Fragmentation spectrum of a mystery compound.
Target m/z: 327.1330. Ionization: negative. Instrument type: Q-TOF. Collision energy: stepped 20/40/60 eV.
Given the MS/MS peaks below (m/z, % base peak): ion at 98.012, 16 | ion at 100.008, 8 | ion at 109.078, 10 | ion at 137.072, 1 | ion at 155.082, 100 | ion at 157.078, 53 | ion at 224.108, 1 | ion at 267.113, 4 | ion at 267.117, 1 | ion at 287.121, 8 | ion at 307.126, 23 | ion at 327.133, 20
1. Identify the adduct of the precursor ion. [M-H]-
2. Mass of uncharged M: 328.1399
3. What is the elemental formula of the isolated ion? C16H18F3N2O2-
4. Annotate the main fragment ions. 307.126 C16H17F2N2O2-, 287.121 C16H16FN2O2-, 267.113 C14H14F3N2-, 155.082 C7H11N2O2-, 98.012 C3H2N2O2-
5. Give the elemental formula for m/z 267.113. C14H14F3N2-
6. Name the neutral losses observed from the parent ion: FH (hydrogen fluoride) to 307.126
7. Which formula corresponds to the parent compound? C16H19F3N2O2
8. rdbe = 7
9. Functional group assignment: imide; urea; benzene ring; trifluoromethyl
10. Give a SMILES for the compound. CCC(C)C1NC(=O)N(CC(c2ccccc2)C(F)(F)F)C1=O
